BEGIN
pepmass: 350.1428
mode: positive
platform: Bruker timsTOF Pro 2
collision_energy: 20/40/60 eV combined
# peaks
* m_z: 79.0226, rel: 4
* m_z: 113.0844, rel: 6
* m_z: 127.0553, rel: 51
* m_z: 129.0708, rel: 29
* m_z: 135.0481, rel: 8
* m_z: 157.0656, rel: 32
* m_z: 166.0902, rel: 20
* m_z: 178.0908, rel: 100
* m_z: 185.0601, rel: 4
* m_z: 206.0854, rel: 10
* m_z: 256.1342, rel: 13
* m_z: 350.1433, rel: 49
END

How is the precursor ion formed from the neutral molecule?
[M+H]+
Exact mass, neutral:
349.1348
Candidate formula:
C18H23NO4S
Connectivity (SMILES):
CCS(=O)(=O)CC(C)N(C)C(=O)COc1ccc2ccccc2c1
